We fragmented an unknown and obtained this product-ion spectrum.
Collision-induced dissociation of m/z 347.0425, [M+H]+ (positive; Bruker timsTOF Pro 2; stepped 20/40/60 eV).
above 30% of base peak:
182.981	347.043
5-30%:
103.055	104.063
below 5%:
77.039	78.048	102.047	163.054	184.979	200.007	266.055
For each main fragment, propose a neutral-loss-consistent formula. 182.981 C8H8Br+; 104.063 C8H8+; 103.055 C8H7+; 78.048 C6H6+
Molecular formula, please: C13H19BrN2O2S
Molecule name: 1-[(2-bromo-3-methylphenyl)methyl]piperidine-3-sulfonamide
Identify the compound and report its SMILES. Cc1cccc(CN2CCCC(S(N)(=O)=O)C2)c1Br
